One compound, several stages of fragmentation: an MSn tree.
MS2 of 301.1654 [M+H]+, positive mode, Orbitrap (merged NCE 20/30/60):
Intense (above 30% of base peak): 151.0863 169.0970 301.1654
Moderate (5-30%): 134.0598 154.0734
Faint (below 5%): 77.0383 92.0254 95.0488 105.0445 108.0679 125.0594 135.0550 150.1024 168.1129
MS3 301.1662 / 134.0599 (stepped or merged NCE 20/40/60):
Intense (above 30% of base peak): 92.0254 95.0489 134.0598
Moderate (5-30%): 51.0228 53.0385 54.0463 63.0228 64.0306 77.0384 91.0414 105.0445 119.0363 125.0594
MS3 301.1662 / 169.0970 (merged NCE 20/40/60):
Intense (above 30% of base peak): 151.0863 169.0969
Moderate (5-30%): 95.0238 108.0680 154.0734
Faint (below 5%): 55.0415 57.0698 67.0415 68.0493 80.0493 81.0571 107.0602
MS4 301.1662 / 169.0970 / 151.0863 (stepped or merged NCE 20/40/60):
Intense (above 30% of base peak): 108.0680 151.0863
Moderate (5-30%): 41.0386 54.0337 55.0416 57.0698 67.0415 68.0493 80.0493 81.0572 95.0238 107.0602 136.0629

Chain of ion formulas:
C16H21N4O2+, minus C8H13N3O gives C8H8NO+
1. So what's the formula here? C16H20N4O2
2. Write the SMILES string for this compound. COc1ccc(C=NNC(=O)c2cc(C(C)(C)C)[nH]n2)cc1
